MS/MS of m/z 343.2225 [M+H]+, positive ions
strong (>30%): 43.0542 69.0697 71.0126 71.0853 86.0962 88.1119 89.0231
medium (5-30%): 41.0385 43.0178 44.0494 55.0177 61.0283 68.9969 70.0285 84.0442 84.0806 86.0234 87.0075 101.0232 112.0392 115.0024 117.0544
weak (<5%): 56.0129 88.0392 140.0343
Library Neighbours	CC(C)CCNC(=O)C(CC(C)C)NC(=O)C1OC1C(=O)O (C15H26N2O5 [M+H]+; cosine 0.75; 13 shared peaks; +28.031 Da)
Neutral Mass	342.2155
Candidate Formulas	C15H32F2N2O2S (-0.1 ppm), C17H30N2O5 (-0.7 ppm), C12H31ClN6O3 (+1.8 ppm), C10H30N8O3S (-2.7 ppm), C10H27FN8O4 (+3.8 ppm); 15 CHNOPSFCl formulas within 5 ppm
Formula	C17H30N2O5
Rdbe	4
Smiles	CCOC(=O)C1OC1C(=O)NC(CC(C)C)C(=O)NCCC(C)C
Name	Aloxistatin
Instrument	Orbitrap ID-X
Collision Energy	NCE 60
